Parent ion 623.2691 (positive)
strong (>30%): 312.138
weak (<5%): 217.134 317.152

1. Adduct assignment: [2M+H]+
2. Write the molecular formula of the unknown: C14H21N3O3S
3. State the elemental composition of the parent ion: C28H43N6O6S2+
4. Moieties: sulfonamide, urea, benzene ring, pyrrolidine
5. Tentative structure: CNS(=O)(=O)Cc1ccc(CNC(=O)N2CCCC2)cc1
6. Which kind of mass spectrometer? Bruker timsTOF Pro 2
7. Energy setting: 20 eV
8. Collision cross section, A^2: 228.2
